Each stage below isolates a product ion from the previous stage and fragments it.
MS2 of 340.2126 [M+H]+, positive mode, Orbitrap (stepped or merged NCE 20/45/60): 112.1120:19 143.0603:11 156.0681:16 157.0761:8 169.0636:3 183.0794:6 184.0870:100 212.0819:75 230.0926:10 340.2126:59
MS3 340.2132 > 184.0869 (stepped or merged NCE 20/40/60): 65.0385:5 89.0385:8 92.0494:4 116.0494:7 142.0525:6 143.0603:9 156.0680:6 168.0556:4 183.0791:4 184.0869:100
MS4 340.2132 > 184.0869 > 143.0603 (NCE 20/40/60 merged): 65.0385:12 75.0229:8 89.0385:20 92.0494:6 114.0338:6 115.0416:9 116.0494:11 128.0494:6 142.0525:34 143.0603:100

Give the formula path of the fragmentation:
C19H26N5O+ -(C8H16N2O)-> C11H10N3+ -(C2H3N)-> C9H7N2+
1. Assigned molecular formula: C19H25N5O
2. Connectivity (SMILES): c1(C)ccc(Nc2cccc(C(=O)NCC3(C)CCNCC3)c2)nn1
